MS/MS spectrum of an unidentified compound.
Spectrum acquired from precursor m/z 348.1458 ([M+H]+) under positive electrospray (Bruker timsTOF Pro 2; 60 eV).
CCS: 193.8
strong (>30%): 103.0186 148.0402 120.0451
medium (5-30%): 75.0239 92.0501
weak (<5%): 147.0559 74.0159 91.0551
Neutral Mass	347.1382
Precursor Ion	C19H18N5O2+
Fragments	148.0402 C8H6NO2+, 120.0451 C7H6NO+, 103.0186 C7H3O+, 92.0501 C6H6N+, 75.0239 C6H3+
Formula	C19H17N5O2
Rdbe	14
Groups	amide, benzene ring
Smiles	NC(=O)c1ccc(C(=O)N2CC(n3cc(-c4ccccc4)nn3)C2)cc1
Name	4-[3-(4-phenyl-1H-1,2,3-triazol-1-yl)azetidine-1-carbonyl]benzamide
